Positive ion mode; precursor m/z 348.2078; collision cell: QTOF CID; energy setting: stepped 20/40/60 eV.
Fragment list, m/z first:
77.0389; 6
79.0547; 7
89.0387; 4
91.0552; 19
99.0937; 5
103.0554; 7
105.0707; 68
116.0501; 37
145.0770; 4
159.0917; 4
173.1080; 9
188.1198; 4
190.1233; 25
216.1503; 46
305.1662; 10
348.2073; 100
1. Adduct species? [M+H]+
2. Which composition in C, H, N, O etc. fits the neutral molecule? C22H25N3O
3. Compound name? 4-{[4-(3-phenylpropanoyl)-1,4-diazepan-1-yl]methyl}benzonitrile
4. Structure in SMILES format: N#Cc1ccc(CN2CCCN(C(=O)CCc3ccccc3)CC2)cc1
